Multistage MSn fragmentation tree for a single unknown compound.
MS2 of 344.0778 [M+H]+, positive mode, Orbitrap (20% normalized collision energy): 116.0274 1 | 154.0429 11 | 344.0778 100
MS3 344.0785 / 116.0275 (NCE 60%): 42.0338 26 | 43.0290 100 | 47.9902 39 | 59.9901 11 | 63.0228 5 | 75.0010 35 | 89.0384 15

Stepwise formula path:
C13H13F3N5OS+, minus C10H7F3N2O gives C3H6N3S+
{"formula": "C13H12F3N5OS", "smiles": "Cc1nnc(N2CC(NC(=O)c3ccc(C(F)(F)F)nc3)C2)s1", "name": "N-[1-(5-Methyl-1,3,4-thiadiazol-2-yl)azetidin-3-yl]-6-(trifluoromethyl)pyridine-3-carboxamide"}
